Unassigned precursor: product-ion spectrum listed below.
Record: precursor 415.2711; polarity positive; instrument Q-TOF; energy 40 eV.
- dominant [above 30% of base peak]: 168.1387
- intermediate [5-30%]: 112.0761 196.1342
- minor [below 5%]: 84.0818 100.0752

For [M+H]+ the neutral molecule weighs 415.2711 - 1.0073 = 414.2638.
10 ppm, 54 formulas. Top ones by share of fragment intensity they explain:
C16H34N10OS +0.1 ppm, 100%
C20H35FN4O4 -1.0 ppm, 100%
C23H34N4O3 +1.8 ppm, 100%
Rather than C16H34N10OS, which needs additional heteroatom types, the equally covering C23H34N4O3 is selected (+1.8 ppm, RDBE 9).
Assign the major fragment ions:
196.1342 C11H18NO2+, loss of C12H17N3O
168.1387 C10H18NO+, loss of C13H17N3O2
112.0761 C6H10NO+, loss of C17H25N3O2
The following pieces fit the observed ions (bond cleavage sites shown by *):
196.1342 *C(=O)C(CC(C)C)N1CCCCC1=O
168.1387 *C(CC(C)C)N1CCCCC1=O
Verdict: CC(C)CC(C(=O)N1CCC(CNC(=O)c2ccccn2)CC1)N1CCCCC1=O (formula C23H34N4O3).
